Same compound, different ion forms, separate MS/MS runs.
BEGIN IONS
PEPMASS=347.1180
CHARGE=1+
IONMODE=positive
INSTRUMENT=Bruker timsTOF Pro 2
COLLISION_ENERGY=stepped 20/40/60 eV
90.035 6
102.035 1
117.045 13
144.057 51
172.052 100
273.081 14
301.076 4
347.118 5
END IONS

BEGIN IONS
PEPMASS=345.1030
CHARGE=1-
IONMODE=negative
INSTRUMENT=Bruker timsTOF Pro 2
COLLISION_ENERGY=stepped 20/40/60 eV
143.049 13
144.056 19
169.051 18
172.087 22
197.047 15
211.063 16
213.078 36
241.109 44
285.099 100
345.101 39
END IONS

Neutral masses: 346.1107 from 347.1180 as [M+H]+; 346.1103 from 345.1030 as [M-H]-.
{"formula": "C16H18N4O3S", "fragments": "from the [M+H]+ precursor, 301.076 C14H13N4O2S+; 273.081 C13H13N4OS+; 172.052 C9H6N3O+; 144.057 C8H6N3+; 90.035 C6H4N+", "smiles": "CCOC(=O)C1CSCCN1C(=O)c1cccc(-c2ncn[nH]2)c1"}
